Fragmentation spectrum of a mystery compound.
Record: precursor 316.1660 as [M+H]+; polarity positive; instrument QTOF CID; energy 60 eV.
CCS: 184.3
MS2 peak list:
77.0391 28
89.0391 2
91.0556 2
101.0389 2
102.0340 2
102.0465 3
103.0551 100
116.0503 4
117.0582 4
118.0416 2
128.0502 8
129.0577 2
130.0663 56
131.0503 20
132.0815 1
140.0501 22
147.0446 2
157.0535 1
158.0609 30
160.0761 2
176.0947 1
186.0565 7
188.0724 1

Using [M+H]+, the arithmetic 316.1660 - 1.0073 gives 315.1587 Da for M.
Mass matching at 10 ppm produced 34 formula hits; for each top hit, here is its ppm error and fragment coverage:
C10H21N9OS -0.8 ppm, 79%
C17H21N3O3 +1.4 ppm, 99%
C10H18FN9O2 +6.3 ppm, 80%
C13H17N9O +9.9 ppm, 96%
Only C17H21N3O3 explains m/z 186.0565, assigning it to C11H8NO2+; C13H17N9O does not.
Of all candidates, C17H21N3O3 explains the product ions best (+1.4 ppm, RDBE 9).
So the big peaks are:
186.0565 C11H8NO2+, loss of C6H14N2O
158.0609 C10H8NO+, loss of C7H14N2O2
140.0501 C10H6N+, loss of C7H16N2O3
130.0663 C9H8N+, loss of C8H14N2O3
128.0502 C9H6N+, loss of C8H16N2O3
117.0582 C8H7N+, loss of C9H15N2O3
116.0503 C8H6N+, loss of C9H16N2O3
77.0391 C6H5+, loss of C11H17N3O3
So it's c1ccc(-c2ccc(C(=O)N3CCN(CCO)CC3)c(C)n2)o1, which fits C17H21N3O3.
